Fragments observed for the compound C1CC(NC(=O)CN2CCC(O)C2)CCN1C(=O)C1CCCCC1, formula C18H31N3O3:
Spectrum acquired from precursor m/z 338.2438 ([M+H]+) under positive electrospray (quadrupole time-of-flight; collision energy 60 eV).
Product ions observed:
mz=70.0665, rel=2, annotation=C4H8N+
mz=82.0660, rel=12, annotation=C5H8N+
mz=83.0861, rel=6, annotation=C6H11+
mz=100.0766, rel=100, annotation=C5H10NO+
CCS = 180.9
